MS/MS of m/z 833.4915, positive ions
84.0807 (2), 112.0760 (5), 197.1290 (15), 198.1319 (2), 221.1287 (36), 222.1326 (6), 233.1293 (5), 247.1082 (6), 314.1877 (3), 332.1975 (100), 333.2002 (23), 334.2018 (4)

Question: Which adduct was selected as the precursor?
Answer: [2M+H]+
Question: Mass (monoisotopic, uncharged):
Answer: 416.2424
Question: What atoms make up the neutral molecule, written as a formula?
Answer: C22H32N4O4
Question: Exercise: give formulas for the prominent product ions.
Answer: 332.1975 C18H26N3O3+, 221.1287 C12H17N2O2+, 197.1290 C10H17N2O2+
Question: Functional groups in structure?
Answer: amide, urea, benzene ring, piperidine, pyrrolidine
Question: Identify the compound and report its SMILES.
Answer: CC(C)NC(=O)N1CCCC(C(=O)Nc2cccc(OCC(=O)N3CCCC3)c2)C1
Question: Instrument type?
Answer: Bruker timsTOF Pro 2
Question: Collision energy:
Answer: 60 eV
Question: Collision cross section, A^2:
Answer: 286.4
